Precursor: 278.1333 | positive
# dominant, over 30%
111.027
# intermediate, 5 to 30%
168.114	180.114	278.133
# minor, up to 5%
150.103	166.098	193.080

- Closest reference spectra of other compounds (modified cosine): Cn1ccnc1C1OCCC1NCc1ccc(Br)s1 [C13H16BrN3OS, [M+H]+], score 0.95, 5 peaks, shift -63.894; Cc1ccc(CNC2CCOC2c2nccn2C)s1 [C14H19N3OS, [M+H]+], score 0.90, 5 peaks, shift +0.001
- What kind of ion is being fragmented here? [M+H]+
- Formulas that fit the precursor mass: C9H14F3N7 (-0.9 ppm), C14H19N3OS (+4.1 ppm), C16H17F2NO (-6.5 ppm); 20 CHNOPSFCl formulas within 10 ppm
- Give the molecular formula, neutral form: C14H19N3OS
- Which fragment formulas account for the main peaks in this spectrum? 180.114 C9H14N3O+; 168.114 C8H14N3O+; 111.027 C6H7S+
- Give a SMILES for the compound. Cc1ccsc1CNC1CCOC1c1nccn1C
- Identify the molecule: (2S,3S)-2-(1-methyl-1H-imidazol-2-yl)-N-[(3-methylthiophen-2-yl)methyl]oxolan-3-amine
- Which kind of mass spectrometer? Bruker timsTOF Pro 2
- Energy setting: 20 eV
